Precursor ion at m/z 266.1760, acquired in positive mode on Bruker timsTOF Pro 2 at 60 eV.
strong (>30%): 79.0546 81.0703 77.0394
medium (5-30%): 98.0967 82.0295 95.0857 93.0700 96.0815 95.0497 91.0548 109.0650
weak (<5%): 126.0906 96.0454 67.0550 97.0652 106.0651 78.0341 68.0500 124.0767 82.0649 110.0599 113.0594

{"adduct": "[M+H]+", "formula": "C15H23NO3", "smiles": "CC1CCC(C(=O)O)CN1C(=O)CC1=CCCCC1"}
